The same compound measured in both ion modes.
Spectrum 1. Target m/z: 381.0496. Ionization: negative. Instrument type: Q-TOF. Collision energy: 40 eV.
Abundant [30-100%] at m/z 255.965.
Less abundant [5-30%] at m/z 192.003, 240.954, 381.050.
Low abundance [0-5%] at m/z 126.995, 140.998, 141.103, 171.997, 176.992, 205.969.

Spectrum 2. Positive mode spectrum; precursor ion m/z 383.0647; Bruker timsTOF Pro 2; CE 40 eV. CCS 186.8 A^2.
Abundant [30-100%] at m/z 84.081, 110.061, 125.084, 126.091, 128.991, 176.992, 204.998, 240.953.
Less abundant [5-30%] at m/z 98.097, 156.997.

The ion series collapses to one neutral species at 382.0569 from 381.0496 as [M-H]-; 382.0574 from 383.0647 as [M+H]+.
Chemical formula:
C14H17ClF2N2O4S
Identify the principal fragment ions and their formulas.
from the [M-H]- precursor, 255.965 C7H5ClF2NO3S-; 240.954 C7H4ClF2O3S-; 205.969 C6H5ClNO3S-
Give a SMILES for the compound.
CC1(C)NC(=O)CCC1NS(=O)(=O)c1ccc(OC(F)F)c(Cl)c1
